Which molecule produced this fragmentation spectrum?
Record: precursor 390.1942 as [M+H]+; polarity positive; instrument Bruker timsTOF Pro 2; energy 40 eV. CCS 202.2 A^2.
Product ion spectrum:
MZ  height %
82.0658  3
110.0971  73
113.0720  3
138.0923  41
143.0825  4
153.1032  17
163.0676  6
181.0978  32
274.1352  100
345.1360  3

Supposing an [M+H]+ ion, M works out to 390.1942 - 1.0073 = 389.1869 Da.
Filtering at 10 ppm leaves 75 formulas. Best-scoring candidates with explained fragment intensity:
C20H28N3O3P +0.2 ppm, 100%
C10H26F2N9O3P +1.3 ppm, 100%
C19H24FN5O3 +1.6 ppm, 100%
Both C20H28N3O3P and C19H24FN5O3 rationalize the MS/MS pattern to the same extent, and the correct formula is C19H24FN5O3 (+1.6 ppm, RDBE 10).
Explained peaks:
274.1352 C15H17FN3O+, loss of C4H8N2O2
163.0676 C9H8FN2+, loss of C10H17N3O3
143.0825 C6H11N2O2+, loss of C13H14FN3O
110.0971 C7H12N+, loss of C12H13FN4O3
For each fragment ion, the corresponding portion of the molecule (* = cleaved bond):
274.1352 *C(C)N1CCCC(c2nc(-c3ccc(F)cc3)no2)C1
143.0825 *C(C)C(=O)NC(=O)NCC
110.0971 *C1CCCN(C(*)C)C1
Candidate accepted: CCNC(=O)NC(=O)C(C)N1CCCC(c2nc(-c3ccc(F)cc3)no2)C1, C19H24FN5O3.
